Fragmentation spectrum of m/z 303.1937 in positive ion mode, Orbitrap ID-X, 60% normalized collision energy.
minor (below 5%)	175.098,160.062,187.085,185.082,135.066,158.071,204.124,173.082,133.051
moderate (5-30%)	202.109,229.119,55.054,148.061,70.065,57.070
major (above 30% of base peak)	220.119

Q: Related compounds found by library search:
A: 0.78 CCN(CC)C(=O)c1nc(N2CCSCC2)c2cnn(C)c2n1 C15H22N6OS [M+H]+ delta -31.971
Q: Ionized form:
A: [M+H]+
Q: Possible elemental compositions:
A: C12H23FN6O2 (-0.8 ppm), C15H22N6O (+3.0 ppm), C14H27ClN4O (-3.0 ppm); 9 CHNOPSFCl formulas within 5 ppm
Q: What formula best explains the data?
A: C15H22N6O
Q: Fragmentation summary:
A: 229.119 C11H13N6+; 220.119 C10H14N5O+; 202.109 C10H12N5+; 148.061 C6H6N5+; 55.054 C4H7+
Q: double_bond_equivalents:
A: 8
Q: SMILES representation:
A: n1c(C(=O)NCC(C)C)nc(N2CCCC2)c2cnn(C)c12
